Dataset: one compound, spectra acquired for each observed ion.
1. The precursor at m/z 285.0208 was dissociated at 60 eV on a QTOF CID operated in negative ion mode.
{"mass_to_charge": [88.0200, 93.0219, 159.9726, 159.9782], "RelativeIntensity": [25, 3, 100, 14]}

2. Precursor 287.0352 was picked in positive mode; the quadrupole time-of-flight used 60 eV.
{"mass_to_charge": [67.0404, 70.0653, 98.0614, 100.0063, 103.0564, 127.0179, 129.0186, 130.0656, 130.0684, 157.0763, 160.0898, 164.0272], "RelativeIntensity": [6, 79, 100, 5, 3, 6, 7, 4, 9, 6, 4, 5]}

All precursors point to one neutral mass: 286.0281 from 285.0208 as [M-H]-; 286.0279 from 287.0352 as [M+H]+.
1. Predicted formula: C12H12Cl2N2O2
2. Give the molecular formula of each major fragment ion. from the [M+H]+ precursor, 164.0272 C9H7ClN+, 98.0614 C5H8NO+, 70.0653 C4H8N+, 67.0404 C4H5N+
3. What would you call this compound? (2R)-N-(3,5-dichlorophenyl)-6-oxopiperidine-2-carboxamide
4. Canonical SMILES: O=C1CCCC(C(=O)Nc2cc(Cl)cc(Cl)c2)N1
